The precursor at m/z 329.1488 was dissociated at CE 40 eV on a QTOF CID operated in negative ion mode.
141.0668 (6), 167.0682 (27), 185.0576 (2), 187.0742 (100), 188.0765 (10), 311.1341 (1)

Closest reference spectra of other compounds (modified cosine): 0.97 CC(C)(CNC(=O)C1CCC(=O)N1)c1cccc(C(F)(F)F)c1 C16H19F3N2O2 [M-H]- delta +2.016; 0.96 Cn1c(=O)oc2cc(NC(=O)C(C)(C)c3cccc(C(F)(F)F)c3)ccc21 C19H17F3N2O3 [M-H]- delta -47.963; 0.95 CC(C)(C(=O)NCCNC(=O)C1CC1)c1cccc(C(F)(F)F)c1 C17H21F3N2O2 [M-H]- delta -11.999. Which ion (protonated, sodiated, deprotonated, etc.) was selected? [M-H]-. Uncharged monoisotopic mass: 330.1555. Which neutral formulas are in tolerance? C12H27ClN2O6 (+0.9 ppm), C16H21F3N2O2 (+1.7 ppm), C14H26F3O3P (-3.3 ppm), C19H18N6 (-9.7 ppm); 45 CHNOPSFCl formulas within 10 ppm. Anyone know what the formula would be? C16H21F3N2O2. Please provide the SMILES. CC(C)(CNC(=O)C(C)(C)c1cccc(C(F)(F)F)c1)C(N)=O.
